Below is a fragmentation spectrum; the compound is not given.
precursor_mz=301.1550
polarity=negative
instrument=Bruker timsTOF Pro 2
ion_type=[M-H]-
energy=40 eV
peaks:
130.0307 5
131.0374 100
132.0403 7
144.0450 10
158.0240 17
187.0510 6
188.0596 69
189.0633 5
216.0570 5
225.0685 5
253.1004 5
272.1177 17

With [M-H]- as the ion type, we get M = 301.1550 + 1.0073 = 302.1623.
For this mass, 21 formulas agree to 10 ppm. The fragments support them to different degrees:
C12H23ClN6O +0.3 ppm, 87%
C17H22N2O3 -2.5 ppm, 89%
C10H22N8OS -4.8 ppm, 87%
Tied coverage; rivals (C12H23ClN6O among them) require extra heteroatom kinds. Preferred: C17H22N2O3, -2.5 ppm, RDBE 8.
Assigned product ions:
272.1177 C15H16N2O3-, loss of C2H5
225.0685 C13H9N2O2-, loss of C4H12O
188.0596 C10H8N2O2-, loss of C7H13O
187.0510 C10H7N2O2-, loss of C7H14O
158.0240 C9H4NO2-, loss of C8H17NO
144.0450 C9H6NO-, loss of C8H15NO2
131.0374 C8H5NO-, loss of C9H16NO2
130.0307 C8H4NO-, loss of C9H17NO2
Verdict: N1(C(=O)c2cc3ccc(OCC)cc3[nH]2)CC(O)C(CC)C1 (formula C17H22N2O3).
